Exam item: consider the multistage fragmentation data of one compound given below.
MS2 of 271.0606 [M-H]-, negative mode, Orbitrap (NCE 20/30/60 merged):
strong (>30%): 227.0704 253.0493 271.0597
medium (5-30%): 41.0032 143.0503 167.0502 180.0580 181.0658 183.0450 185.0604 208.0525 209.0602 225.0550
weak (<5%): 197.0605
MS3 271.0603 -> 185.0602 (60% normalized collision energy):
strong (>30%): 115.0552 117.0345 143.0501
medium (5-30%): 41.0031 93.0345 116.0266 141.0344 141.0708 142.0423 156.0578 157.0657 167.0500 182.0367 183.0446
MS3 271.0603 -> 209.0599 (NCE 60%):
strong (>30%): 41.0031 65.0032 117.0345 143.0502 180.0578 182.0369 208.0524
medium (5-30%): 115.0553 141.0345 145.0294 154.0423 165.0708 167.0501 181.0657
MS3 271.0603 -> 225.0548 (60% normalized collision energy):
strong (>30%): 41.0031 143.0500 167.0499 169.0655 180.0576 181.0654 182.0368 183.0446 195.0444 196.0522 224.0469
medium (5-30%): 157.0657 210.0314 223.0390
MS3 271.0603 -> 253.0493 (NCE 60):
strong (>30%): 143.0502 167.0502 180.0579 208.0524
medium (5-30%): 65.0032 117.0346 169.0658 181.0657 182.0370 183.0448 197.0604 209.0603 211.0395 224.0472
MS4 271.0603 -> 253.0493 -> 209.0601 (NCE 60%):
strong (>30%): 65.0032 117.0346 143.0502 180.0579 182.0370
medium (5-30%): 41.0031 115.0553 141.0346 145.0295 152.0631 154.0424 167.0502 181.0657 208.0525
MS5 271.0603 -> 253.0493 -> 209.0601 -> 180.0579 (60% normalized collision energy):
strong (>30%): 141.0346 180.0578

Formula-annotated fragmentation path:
C15H11O5- -(CH2O3)-> C14H9O2-
C15H11O5- -(CH2O2)-> C14H9O3-
C15H11O5- -(H2O)-> C15H9O4- -(CO2)-> C14H9O2- -(CHO)-> C13H8O-
- Neutral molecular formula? C15H12O5
- Deduced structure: O=C1OC(c2ccc(O)cc2)Cc2cc(O)cc(O)c21
- Identify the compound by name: (3R)-6,8-dihydroxy-3-(4-hydroxyphenyl)-3,4-dihydroisochromen-1-one
